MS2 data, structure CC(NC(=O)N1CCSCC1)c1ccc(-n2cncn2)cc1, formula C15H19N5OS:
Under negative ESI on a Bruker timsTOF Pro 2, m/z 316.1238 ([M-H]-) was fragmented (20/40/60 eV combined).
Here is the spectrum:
mz 102.0389 intens 100 "C4H8NS-" | mz 213.0772 intens 27 "C11H9N4O-" | mz 143.0613 intens 27 "C9H7N2-" | mz 144.0563 intens 20 "C8H6N3-" | mz 256.1217 intens 9 "C13H14N5O-" | mz 256.1248 intens 5
Collision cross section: 180.8
